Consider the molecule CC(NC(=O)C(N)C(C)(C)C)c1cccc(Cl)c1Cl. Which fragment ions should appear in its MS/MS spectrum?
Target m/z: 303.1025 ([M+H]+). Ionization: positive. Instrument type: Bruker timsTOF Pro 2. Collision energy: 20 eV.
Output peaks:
strong (>30%): 86.0976 [C5H12N+] 172.9924 [C8H7Cl2+]
medium (5-30%): 190.0191 [C8H10Cl2N+] 303.1039 [C14H21Cl2N2O+]
weak (<5%): 131.1186 [C6H15N2O+]
